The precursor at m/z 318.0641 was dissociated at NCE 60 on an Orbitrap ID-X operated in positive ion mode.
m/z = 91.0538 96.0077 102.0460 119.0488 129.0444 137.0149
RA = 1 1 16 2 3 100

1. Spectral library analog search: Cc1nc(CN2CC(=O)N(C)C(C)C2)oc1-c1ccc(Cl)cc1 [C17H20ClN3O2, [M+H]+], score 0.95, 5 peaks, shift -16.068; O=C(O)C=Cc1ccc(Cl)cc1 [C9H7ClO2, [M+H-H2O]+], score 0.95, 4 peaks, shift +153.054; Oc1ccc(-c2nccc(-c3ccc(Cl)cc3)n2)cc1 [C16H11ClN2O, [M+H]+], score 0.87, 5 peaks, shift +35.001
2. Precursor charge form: [M+H]+
3. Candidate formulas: C15H12ClN3O3 (+0.3 ppm), C11H16ClF3NO2P (+2.8 ppm), C13H17ClNO4P (-4.9 ppm); 32 CHNOPSFCl formulas within 5 ppm
4. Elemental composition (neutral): C15H12ClN3O3
5. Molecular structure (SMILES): Cc1nc(CNC(=O)c2cnco2)oc1-c1ccc(Cl)cc1
